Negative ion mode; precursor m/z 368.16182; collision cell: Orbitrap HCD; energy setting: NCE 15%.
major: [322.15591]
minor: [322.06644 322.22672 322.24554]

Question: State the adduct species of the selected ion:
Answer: [M+HCOO]-
Question: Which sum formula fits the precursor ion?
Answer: C20H22N3O4-
Question: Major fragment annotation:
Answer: 322.15591 C19H20N3O2-
Question: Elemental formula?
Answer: C19H21N3O2
Question: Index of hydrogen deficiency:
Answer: 11
Question: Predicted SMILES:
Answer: Cc1ccc(C(=O)N2CCCC(C(=O)Nc3ccncc3)C2)cc1
